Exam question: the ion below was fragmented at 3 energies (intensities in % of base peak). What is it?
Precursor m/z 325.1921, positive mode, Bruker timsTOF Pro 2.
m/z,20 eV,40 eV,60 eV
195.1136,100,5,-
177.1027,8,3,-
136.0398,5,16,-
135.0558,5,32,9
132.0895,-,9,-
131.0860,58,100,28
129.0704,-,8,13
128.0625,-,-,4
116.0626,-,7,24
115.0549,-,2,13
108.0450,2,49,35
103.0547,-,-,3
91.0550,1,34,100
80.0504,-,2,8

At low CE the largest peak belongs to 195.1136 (C10H15N2O2+); by high CE, 91.0550 (C7H7+) is largest.
Question: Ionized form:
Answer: [M+H]+
Question: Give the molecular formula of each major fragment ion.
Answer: 195.1136 C10H15N2O2+; 136.0398 C7H6NO2+; 135.0558 C7H7N2O+; 131.0860 C10H11+; 129.0704 C10H9+; 116.0626 C9H8+; 115.0549 C9H7+; 108.0450 C6H6NO+
Question: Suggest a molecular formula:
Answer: C20H24N2O2
Question: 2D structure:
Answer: CCCN(C(=O)c1cc(C)cc(O)n1)C1CCc2ccccc2C1
Question: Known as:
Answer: 6-hydroxy-4-methyl-N-propyl-N-(1,2,3,4-tetrahydronaphthalen-2-yl)pyridine-2-carboxamide
